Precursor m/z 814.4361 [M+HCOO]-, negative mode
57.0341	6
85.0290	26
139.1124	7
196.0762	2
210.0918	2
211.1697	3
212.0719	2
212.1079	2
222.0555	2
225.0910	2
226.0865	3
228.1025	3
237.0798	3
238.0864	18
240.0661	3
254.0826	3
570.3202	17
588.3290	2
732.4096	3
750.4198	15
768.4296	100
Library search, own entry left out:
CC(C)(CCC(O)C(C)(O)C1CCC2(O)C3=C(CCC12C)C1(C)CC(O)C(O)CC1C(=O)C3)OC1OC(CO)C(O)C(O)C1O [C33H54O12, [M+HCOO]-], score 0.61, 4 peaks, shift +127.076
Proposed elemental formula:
C43H63NO11
Which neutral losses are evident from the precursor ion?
CH2O2 (formic acid from the adduct) to 768.4296
Identify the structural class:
Phenylpropanoids and polyketides > Macrolides and analogues > Milbemycins
Suggested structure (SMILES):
COC1CC(OC2C(C)=CCC3CC(CC4(CCC(C)C(C5CCCCC5)O4)O3)OC(=O)C3C=C(C)C(=NO)C4OCC(=CC=CC2C)C34O)OC(C)C1O
Compound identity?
selamectin
Which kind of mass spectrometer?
Orbitrap ID-X
CE:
NCE 15/20/60 merged
